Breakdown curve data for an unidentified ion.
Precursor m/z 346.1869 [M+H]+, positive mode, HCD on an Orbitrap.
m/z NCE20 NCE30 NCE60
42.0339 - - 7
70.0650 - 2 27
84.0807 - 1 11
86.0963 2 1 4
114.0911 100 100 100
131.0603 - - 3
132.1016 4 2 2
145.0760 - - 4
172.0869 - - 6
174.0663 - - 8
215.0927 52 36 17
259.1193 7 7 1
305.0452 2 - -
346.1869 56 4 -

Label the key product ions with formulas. 215.0927 C11H11N4O+; 114.0911 C6H12NO+; 84.0807 C5H10N+; 70.0650 C4H8N+. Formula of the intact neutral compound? C17H23N5O3. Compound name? 2-(morpholin-4-yl)ethyl N-{[2-(1-methyl-1H-pyrazol-4-yl)pyridin-4-yl]methyl}carbamate. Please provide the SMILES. C(NC(=O)OCCN1CCOCC1)c1ccnc(-c2cnn(C)c2)c1.
